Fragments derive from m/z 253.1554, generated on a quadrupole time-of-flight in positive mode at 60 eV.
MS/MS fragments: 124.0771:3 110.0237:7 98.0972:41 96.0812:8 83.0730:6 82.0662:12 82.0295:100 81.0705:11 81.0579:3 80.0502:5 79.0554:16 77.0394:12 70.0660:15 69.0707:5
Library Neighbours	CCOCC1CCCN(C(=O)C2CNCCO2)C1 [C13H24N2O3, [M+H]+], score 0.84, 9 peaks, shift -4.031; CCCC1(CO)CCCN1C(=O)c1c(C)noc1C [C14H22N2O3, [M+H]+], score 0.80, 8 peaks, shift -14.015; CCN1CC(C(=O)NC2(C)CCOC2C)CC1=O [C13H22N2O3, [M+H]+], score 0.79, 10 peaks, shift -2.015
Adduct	[M+H]+
Formula	C13H20N2O3
Fragments	98.0972 C6H12N+, 82.0295 C4H4NO+, 79.0554 C6H7+
Smiles	CCOCC1CCCN(C(=O)Cc2ccon2)C1
